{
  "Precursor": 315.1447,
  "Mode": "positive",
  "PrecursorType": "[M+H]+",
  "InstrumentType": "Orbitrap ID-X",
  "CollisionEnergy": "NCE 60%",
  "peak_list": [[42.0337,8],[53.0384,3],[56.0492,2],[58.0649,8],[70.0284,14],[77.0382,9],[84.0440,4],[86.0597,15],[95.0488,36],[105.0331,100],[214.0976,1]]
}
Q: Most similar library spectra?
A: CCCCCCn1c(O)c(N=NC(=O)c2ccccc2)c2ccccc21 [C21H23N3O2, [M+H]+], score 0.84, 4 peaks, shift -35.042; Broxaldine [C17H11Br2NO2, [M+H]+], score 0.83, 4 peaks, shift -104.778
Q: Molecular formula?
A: C16H18N4O3
Q: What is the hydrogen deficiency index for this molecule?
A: 10
Q: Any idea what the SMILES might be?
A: O=C(NC1CC1)N1CCOC(c2noc(-c3ccccc3)n2)C1
